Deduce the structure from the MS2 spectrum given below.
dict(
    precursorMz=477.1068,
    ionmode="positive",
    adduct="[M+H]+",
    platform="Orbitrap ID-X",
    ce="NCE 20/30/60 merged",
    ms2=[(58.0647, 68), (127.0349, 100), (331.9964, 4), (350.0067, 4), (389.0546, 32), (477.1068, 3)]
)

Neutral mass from [M+H]+: 477.1068 - 1.0073 = 476.0995 Da.
Exam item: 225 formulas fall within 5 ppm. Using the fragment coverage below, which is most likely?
C23H25ClN2O3S2 0.0 ppm, 100%
C22H17N6O5P -0.6 ppm, 100%
C18H18Cl2N10O2 +0.8 ppm, 100%
C17H18F2N4O10 +0.9 ppm, 100%
C18H22F2N4O5S2 -0.9 ppm, 98%
Candidates C18H22F2N4O5S2 and C22H17N6O5P explain the spectrum equally; C18H22F2N4O5S2 is correct (-0.9 ppm, RDBE 9).
Annotated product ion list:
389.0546 C14H15F2N4O3S2+, loss of C4H8O2
350.0067 C14H9FN3O3S2+, loss of C4H14FNO2
331.9964 C11H8F2N3O3S2+, loss of C7H15NO2
58.0647 C3H8N+, loss of C15H15F2N3O5S2
These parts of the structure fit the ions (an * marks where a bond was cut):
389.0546 *Oc1cc(NS(=O)(=O)N2CCC2)nc(SCc2cccc(F)c2F)n1
331.9964 *Oc1cc(NS(*)(=O)=O)nc(SCc2cccc(F)c2F)n1
58.0647 *N1CCC1
Everything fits CC(Oc1cc(NS(=O)(=O)N2CCC2)nc(SCc2cccc(F)c2F)n1)C(O)CO, a C18H22F2N4O5S2 molecule.
